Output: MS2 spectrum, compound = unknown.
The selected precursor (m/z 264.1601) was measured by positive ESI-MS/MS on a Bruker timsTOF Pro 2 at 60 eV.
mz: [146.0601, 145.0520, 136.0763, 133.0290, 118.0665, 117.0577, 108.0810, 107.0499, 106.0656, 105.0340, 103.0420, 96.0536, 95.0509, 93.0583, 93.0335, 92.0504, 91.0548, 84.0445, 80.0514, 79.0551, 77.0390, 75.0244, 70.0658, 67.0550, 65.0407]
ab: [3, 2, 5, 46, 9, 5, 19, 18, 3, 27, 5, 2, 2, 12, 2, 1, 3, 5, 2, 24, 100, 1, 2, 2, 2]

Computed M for [M+H]+: 264.1601 - 1.0073 = 263.1528
Accurate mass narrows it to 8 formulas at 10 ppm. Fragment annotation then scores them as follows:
C8H21N7OS 0.0 ppm, 37%
C15H21NO3 +2.6 ppm, 97%
C9H22N5O2P +6.5 ppm, 26%
C13H18FN5 -6.8 ppm, 63%
C8H18FN7O2 +8.4 ppm, 30%
Result: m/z 133.0290 explained (C8H5O2+, C15H21NO3); not explained (C13H18FN5).
Fragment-based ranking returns C15H21NO3; error = +2.6 ppm, RDBE = 6.
Working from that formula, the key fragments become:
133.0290 C8H5O2+, loss of C7H17NO
108.0810 C7H10N+, loss of C8H12O3
107.0499 C7H7O+, loss of C8H15NO2
105.0340 C7H5O+, loss of C8H17NO2; benzoyl
93.0583 C6H7N+, loss of C9H15O3
79.0551 C6H7+, loss of C9H15NO3
77.0390 C6H5+, loss of C9H17NO3; phenyl
Confirmed: c1cc(O)c(CO)cc1C(=O)N(C)C1CCCCC1 (C15H21NO3).
